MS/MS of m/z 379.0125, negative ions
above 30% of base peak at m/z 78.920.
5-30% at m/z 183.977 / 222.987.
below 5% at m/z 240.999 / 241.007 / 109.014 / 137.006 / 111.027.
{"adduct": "[M-H]-", "formula": "C16H17BrN2O2S", "smiles": "Cc1cc(Br)ccc1NC(=O)CNC(=O)CCc1ccsc1", "name": "N-{[(4-bromo-2-methylphenyl)carbamoyl]methyl}-3-(thiophen-3-yl)propanamide", "instrument": "Bruker timsTOF Pro 2", "collision_energy": "60 eV", "ccs": "187.5"}
